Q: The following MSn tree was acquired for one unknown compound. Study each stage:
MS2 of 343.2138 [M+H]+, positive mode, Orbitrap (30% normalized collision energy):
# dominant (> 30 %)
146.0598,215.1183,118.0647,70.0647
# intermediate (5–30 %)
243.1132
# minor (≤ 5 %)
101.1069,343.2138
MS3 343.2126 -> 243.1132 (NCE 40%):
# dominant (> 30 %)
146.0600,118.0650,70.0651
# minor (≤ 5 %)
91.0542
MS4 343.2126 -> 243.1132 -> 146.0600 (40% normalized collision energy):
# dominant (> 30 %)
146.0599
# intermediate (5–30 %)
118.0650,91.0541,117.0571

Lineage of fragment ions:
C19H27N4O2+ -(C5H12N2)-> C14H15N2O2+ -(C5H7NO)-> C9H8NO+
1. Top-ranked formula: C19H26N4O2
2. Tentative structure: C1(C(=O)N2CCCC2C(=O)N2CCN(C)CC2)CC1c1ccncc1
